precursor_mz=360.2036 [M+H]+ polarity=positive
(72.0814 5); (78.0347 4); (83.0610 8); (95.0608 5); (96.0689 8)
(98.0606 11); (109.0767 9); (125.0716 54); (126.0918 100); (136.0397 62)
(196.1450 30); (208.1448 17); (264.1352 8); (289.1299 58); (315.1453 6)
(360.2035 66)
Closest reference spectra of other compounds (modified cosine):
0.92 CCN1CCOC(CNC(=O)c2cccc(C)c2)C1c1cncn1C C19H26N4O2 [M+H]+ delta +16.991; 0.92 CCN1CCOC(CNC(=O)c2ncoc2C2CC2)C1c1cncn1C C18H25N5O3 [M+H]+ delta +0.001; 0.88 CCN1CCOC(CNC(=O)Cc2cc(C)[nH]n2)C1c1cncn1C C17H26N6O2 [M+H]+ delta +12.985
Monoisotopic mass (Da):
359.1957
Candidate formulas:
C18H25N5O3 (+1.6 ppm), C17H30ClN3O3 (-3.5 ppm), C13H31F2N5S2 (-7.2 ppm); 40 CHNOPSFCl formulas within 10 ppm
Provide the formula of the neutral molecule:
C18H25N5O3
What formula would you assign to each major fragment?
289.1299 C14H17N4O3+, 136.0397 C7H6NO2+, 126.0918 C7H12NO+
Rings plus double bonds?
9
Please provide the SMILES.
CCN1CCOC(CNC(=O)c2cccnc2OC)C1c1cncn1C
MS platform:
Bruker timsTOF Pro 2
Collision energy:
stepped 20/40/60 eV
Collision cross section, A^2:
186.0
